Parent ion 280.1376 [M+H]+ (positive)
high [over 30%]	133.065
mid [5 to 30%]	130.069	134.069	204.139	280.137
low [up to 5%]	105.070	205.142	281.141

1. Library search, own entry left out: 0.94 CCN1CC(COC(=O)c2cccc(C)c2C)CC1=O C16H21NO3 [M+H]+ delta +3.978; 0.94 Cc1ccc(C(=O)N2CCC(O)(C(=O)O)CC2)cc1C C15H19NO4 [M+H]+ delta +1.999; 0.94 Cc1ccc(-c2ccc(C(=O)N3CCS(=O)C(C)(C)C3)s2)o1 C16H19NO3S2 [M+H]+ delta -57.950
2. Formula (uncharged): C15H21NO2S
3. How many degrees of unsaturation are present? 6
4. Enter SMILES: Cc1cccc(C(=O)N2CCS(=O)C(C)(C)C2)c1C
5. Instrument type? Bruker timsTOF Pro 2
6. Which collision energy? 20 eV
7. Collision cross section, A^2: 164.2
